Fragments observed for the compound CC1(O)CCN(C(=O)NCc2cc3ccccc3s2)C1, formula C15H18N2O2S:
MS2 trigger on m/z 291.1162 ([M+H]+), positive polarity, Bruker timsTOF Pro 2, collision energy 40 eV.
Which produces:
major [>30%]: 84.081 147.026 | moderate [5-30%]: 128.071 | minor [<5%]: 82.065 100.040 110.061
Collision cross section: 169.2
